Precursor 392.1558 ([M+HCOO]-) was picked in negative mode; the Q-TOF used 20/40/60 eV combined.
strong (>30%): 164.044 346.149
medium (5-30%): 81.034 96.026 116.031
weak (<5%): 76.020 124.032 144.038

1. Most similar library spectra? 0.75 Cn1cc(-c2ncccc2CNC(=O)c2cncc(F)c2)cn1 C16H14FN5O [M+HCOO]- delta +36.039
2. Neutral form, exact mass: 347.1569
3. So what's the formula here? C14H20F3N5O2
4. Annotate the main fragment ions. 346.149 C14H19F3N5O2-; 164.044 C5H5F3N3-; 116.031 C5H4F2N-
5. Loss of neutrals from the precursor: CH2O2 (formic acid from the adduct) to 346.149
6. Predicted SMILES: CC(C)(NC(=O)Nc1ccn(CC(F)(F)F)n1)C(=O)N1CCCC1
